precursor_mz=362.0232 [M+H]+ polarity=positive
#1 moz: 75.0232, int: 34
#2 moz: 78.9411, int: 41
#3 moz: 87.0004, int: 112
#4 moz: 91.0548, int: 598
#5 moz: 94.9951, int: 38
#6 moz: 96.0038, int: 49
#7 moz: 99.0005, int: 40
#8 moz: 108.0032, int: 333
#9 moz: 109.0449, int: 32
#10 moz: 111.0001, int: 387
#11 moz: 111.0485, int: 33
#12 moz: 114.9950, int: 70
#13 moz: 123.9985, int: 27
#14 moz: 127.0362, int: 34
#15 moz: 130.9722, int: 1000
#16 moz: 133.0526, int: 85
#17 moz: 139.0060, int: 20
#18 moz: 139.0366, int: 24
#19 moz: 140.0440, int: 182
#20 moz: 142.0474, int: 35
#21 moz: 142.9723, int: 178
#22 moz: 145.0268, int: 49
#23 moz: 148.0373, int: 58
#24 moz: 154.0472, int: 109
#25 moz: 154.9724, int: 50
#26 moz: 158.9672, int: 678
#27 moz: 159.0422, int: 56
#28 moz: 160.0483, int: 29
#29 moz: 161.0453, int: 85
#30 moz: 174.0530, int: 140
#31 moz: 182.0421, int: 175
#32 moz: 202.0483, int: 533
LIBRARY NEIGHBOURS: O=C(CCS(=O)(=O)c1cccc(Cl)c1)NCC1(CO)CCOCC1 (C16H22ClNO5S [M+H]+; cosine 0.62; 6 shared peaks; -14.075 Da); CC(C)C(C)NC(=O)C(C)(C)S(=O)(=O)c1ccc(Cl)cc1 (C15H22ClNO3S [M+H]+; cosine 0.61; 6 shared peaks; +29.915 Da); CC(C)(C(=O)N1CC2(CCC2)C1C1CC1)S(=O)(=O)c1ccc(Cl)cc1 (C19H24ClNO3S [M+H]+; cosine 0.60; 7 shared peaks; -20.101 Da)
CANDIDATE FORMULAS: C13H5ClF5N5 (+1.6 ppm), C15H11ClF3NO2S (+2.2 ppm), C17H12ClNO4S (-4.5 ppm), C11H4FN9O3S (+4.8 ppm), C12H7ClF3N5O3 (-8.4 ppm); 136 CHNOPSFCl formulas within 10 ppm
FORMULA: C15H11ClF3NO2S
FRAGMENTS: 202.0483 C9H7F3NO+; 130.9722 C5H4ClS+; 111.0001 C6H4Cl+
SMILES: O=C(CS(=O)c1ccc(Cl)cc1)Nc1ccc(C(F)(F)F)cc1
INSTRUMENT: Bruker timsTOF Pro 2
COLLISION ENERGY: 60 eV
CCS: 175.3
